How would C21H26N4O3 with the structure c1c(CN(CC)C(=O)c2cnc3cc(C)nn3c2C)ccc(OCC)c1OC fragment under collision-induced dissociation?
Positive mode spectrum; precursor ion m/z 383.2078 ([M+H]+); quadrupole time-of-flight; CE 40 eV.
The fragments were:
strong (>30%): 137.0604
medium (5-30%): 122.0368 165.0921 174.0672 176.0824
weak (<5%): 110.0721 180.1031 208.1334
Collision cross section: 189.8
